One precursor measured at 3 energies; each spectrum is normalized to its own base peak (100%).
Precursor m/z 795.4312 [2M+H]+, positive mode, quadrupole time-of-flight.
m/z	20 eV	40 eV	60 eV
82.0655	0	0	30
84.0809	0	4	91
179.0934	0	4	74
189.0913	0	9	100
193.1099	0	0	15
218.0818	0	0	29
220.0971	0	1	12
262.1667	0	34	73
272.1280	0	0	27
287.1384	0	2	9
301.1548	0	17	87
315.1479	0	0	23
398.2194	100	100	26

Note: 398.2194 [C21H28N5O3+] is the top peak at low CE, replaced by 189.0913 [C12H13O2+] once the energy is high.
{"fragments": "398.2194 C21H28N5O3+, 262.1667 C13H20N5O+, 220.0971 C12H14NO3+, 218.0818 C12H12NO3+, 193.1099 C9H13N4O+, 189.0913 C12H13O2+, 179.0934 C8H11N4O+, 84.0809 C5H10N+", "formula": "C21H27N5O3", "smiles": "Cc1c(C(=O)N2CCCC2c2ccc3c(c2)OCCO3)nnn1C1CCNCC1", "name": "4-{4-[2-(2,3-dihydro-1,4-benzodioxin-6-yl)pyrrolidine-1-carbonyl]-5-methyl-1H-1,2,3-triazol-1-yl}piperidine"}
